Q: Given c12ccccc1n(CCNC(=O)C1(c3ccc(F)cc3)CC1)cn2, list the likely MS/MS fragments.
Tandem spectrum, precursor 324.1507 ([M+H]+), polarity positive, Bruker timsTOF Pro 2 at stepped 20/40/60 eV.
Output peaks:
# ABUNDANT [30-100%]
206.098 [C12H13FNO+] 135.061 [C9H8F+]
# LESS ABUNDANT [5-30%]
324.151 [C19H19FN3O+] 133.045 [C9H6F+] 119.061 [C7H7N2+] 115.055 [C9H7+] 109.045 [C7H6F+]
# LOW ABUNDANCE [0-5%]
162.072 [C10H9FN+]
